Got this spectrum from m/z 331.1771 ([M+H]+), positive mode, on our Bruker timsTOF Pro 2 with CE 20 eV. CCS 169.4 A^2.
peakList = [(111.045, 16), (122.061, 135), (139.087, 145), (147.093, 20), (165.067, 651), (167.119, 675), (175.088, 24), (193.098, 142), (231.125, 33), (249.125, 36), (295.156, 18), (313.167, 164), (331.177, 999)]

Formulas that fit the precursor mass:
C17H22N4O3 (+1.9 ppm), C16H26O7 (+6.0 ppm), C12H28FN2O5P (-6.6 ppm), C10H27FN6OS2 (+8.0 ppm); 38 CHNOPSFCl formulas within 10 ppm
Anyone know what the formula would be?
C17H22N4O3
Top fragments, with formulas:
313.167 C17H21N4O2+, 249.125 C13H17N2O3+, 231.125 C12H15N4O+, 193.098 C10H13N2O2+, 167.119 C9H15N2O+, 165.067 C8H9N2O2+, 139.087 C7H11N2O+, 122.061 C7H8NO+
NEUTRAL_LOSSES:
H2O (water) to 313.167
Predicted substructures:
amide, methoxy, pyridine, pyrazole
Suggested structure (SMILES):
COc1cccc(CNC(=O)C2CCCOC2c2ccnn2C)n1
